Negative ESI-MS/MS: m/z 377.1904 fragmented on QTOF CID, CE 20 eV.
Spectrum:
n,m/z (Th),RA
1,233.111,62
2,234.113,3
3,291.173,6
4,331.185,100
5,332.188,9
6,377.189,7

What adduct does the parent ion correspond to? [M+HCOO]-. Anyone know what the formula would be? C16H26F2N2O3. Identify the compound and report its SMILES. NC(=O)CC1CCCN(C(=O)C(F)(F)C2(O)CCCCC2)CC1. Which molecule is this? 2-{1-[2,2-difluoro-2-(1-hydroxycyclohexyl)acetyl]azepan-4-yl}acetamide.
